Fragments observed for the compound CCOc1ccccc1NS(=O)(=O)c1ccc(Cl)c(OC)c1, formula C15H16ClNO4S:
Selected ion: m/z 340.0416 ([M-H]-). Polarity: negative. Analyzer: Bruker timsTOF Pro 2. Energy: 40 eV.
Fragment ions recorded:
111.001:38 125.987:19 141.011:17 141.983:8 196.040:17 204.973:100 231.008:13 232.017:50 246.034:16 309.993:4
Collision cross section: 175.4
